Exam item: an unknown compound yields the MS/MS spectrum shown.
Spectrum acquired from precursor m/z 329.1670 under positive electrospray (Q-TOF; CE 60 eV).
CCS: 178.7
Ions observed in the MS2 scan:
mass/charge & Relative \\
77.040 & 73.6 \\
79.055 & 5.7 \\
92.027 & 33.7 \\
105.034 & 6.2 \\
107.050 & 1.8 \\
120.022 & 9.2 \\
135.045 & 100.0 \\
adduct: [M+H]+
neutral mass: 328.1587
precursor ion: C19H22FN2O2+
fragments: 135.045 C8H7O2+
diagnostic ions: 135.045 = methylenedioxybenzyl or methoxybenzoyl
formula: C19H21FN2O2
rdbe: 10
groups: amide, methoxy, aniline nitrogen, benzene ring, piperazine, aryl fluoride
smiles: c1ccc(N2CCN(C(=O)c3ccccc3OC)C(C)C2)cc1F
